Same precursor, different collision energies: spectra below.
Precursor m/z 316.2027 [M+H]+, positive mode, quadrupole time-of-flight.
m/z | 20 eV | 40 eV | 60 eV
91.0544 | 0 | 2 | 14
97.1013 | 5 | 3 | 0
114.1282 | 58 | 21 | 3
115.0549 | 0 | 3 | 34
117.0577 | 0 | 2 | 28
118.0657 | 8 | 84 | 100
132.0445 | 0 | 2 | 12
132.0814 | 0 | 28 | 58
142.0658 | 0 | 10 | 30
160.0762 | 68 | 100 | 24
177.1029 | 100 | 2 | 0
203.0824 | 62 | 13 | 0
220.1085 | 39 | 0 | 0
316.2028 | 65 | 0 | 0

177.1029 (C10H13N2O+) is most intense at low collision energy but is overtaken by 118.0657 (C8H8N+) at high collision energy.
fragments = 220.1085 C11H14N3O2+; 203.0824 C11H11N2O2+; 177.1029 C10H13N2O+; 160.0762 C10H10NO+; 142.0658 C10H8N+; 132.0814 C9H10N+; 132.0445 C8H6NO+; 118.0657 C8H8N+
formula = C18H25N3O2
smiles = CCCC1(CNC(=O)NCC2CC(=O)Nc3ccccc32)CC1
